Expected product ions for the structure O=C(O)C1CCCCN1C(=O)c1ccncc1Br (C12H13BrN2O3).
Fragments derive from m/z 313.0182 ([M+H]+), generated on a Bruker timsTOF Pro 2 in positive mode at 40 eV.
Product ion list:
High (>30%): m/z 157.960 [C5H5BrN+]
Mid (5-30%): m/z 185.954 [C6H5BrNO+]; 161.108 [C10H13N2+]; 189.102 [C11H13N2O+]; 82.066 [C5H8N+]; 84.082 [C5H10N+]; 79.042 [C5H5N+]; 201.950; 147.056 [C8H7N2O+]; 313.021 [C12H14BrN2O3+]; 144.082; 171.093 [C11H11N2+]
Low (<5%): m/z 128.072 [C6H10NO2+]; 160.075 [C10H10NO+]; 161.083 [C10H11NO+]; 162.092; 108.045 [C6H6NO+]; 173.107 [C11H13N2+]; 160.063 [C9H8N2O+]
Collision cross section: 161.9
